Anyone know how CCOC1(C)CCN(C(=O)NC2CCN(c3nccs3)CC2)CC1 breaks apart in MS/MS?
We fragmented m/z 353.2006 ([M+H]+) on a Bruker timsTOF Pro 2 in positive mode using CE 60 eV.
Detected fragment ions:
strong (>30%): 113.0176 139.0332
medium (5-30%): 82.0664 86.0068 98.0971 111.0014 167.0647 210.0704
weak (<5%): 74.0248 79.0549 81.0707 99.0139 112.0224 165.0487
CCS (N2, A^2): 188.5
